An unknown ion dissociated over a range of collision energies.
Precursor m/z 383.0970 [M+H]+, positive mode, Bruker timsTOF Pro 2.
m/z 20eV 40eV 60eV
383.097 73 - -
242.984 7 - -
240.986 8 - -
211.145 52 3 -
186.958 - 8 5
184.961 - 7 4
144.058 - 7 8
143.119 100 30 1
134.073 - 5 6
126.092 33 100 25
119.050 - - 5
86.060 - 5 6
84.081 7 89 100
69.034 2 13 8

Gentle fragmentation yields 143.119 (C7H15N2O+) as the main ion, while stronger fragmentation makes 84.081 (C5H10N+) the main ion.
- Annotate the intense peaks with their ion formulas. 211.145 C11H19N2O2+, 143.119 C7H15N2O+, 126.092 C7H12NO+, 84.081 C5H10N+, 69.034 C4H5O+
- Provide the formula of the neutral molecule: C17H23BrN2O3
- Structure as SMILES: C(CCC(=O)NC1CCN(C(C)=O)CC1)Oc1ccc(Br)cc1
